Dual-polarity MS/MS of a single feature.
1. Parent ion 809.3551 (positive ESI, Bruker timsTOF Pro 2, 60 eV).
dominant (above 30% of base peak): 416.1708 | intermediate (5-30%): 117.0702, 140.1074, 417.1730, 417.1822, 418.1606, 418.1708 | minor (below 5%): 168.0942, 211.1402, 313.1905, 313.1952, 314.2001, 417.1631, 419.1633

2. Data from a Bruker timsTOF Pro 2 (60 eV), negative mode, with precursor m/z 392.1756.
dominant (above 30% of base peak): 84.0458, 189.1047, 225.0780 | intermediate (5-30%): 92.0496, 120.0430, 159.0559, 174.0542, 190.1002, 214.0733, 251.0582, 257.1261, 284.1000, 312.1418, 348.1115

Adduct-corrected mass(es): 393.1829 from 809.3551 as [2M+Na]+, 393.1829 from 392.1756 as [M-H]-.
Formula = C20H28ClN3O3
Fragments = from the [M-H]- precursor, 348.1115 C17H19ClN3O3-; 225.0780 C11H14ClN2O-; 159.0559 C9H7N2O-; 92.0496 C6H6N-; 84.0458 C4H6NO-
Smiles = CCN(CC)C(=O)c1ccc(NC(=O)C(C(C)C)N2CCCC2=O)cc1Cl
